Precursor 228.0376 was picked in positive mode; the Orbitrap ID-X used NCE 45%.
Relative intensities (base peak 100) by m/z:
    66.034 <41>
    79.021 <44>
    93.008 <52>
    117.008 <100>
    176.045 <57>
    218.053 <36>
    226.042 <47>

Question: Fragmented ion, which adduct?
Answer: [M+H-H2O]+
Question: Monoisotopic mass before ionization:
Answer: 245.0412
Question: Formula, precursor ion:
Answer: C9H5F3N3O+
Question: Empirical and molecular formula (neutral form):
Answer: C9H6F3N3O2
Question: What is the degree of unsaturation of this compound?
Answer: 7
Question: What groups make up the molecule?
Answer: carboxylic acid, pyrazole, pyrimidine, trifluoromethyl
Question: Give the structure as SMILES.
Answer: Cc1cc(C(F)(F)F)n2ncc(C(=O)O)c2n1
